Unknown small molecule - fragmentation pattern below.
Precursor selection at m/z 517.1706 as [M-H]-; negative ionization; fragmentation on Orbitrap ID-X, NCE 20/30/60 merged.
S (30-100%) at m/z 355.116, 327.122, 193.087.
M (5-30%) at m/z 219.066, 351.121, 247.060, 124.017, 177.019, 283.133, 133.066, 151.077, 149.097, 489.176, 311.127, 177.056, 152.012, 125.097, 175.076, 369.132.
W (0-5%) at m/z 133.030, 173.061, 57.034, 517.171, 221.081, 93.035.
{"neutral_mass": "518.1788", "precursor_ion": "C26H29O11-", "fragments": "247.060 C13H11O5-, 219.066 C12H11O4-, 193.087 C11H13O3-", "formula": "C26H30O11", "rdbe": "12", "class": "Flavonoids / Flavonoid glycosides", "np_class": "Shikimates and Phenylpropanoids > Flavonoids", "groups": "ketone, phenol, alcohol, glycoside, benzene ring, prenyl", "smiles": "CC(C)=CCc1c(OC2OC(CO)C(O)C(O)C2O)cc(O)c2c1OC(c1ccc(O)cc1)C(O)C2=O", "name": "Phellamurin"}
